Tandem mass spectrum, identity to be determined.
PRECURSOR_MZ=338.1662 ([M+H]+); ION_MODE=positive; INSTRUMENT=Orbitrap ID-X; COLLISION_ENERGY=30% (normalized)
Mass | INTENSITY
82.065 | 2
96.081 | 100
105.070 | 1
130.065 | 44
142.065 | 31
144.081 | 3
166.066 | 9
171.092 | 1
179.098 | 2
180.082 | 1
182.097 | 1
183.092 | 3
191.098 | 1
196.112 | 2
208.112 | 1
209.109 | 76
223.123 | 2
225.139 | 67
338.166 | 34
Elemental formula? C20H20FN3O. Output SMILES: O(CC1CCN(Cc2ccnc3ccccc23)C1)c1ccc(F)cn1.
